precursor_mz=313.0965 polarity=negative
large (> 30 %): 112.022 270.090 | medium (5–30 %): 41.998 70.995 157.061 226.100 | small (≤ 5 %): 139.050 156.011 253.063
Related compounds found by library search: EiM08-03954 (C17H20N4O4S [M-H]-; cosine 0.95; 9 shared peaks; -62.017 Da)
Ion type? [M-H]-
Candidate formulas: C13H19N2O5P (+2.0 ppm), C8H11F5N8 (+3.5 ppm), C12H18N4O4S (-3.5 ppm), C17H18ClF3 (-3.6 ppm), C8H20ClN6O3P (+4.7 ppm); 27 CHNOPSFCl formulas within 5 ppm
Which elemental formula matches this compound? C12H18N4O4S
State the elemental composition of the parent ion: C12H17N4O4S-
Major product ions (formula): 270.090 C11H16N3O3S-; 226.100 C10H16N3OS-; 157.061 C6H9N2O3-; 112.022 C5H6NS-; 41.998 CNO-
Q: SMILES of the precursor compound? Cc1nc(C)c(C(=O)NC(CCCNC(N)=O)C(=O)O)s1
Which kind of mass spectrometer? Orbitrap ID-X
Energy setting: 30% (normalized)
